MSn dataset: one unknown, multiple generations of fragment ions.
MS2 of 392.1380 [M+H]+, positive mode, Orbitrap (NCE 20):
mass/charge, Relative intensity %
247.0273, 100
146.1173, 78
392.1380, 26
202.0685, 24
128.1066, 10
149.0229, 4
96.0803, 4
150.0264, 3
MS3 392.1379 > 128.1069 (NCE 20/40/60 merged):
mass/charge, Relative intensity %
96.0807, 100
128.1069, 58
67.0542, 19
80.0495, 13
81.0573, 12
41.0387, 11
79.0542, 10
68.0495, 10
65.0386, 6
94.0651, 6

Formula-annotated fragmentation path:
C19H23ClN3O4+ -(C12H9ClN2O3)-> C7H14NO+
Formula	C19H22ClN3O4
Smiles	COCC1(O)CCN(C(=O)Nc2ccnc(Oc3ccccc3Cl)c2)CC1
